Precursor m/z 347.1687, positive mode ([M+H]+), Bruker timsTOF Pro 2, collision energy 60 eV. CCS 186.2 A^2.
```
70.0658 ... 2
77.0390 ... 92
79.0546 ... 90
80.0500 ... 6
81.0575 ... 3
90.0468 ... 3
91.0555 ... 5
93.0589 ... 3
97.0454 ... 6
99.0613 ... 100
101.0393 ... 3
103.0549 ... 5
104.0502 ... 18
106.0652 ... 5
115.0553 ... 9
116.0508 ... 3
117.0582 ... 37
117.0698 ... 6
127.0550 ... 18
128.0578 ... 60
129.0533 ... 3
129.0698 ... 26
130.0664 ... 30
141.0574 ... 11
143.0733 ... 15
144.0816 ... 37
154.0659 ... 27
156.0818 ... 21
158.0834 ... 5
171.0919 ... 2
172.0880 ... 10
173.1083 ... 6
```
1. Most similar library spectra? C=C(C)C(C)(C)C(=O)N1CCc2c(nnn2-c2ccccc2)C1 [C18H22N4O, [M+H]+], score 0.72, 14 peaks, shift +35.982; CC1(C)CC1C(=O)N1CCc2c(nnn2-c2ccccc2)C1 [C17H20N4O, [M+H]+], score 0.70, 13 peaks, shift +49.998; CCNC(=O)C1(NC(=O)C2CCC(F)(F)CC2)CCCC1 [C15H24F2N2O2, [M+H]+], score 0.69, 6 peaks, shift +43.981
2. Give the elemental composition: C18H20F2N4O
3. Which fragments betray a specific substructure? 77.0390 = phenyl
4. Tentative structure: FC1(F)CCCC(C(=O)N2CCc3c(nnn3-c3ccccc3)C2)C1
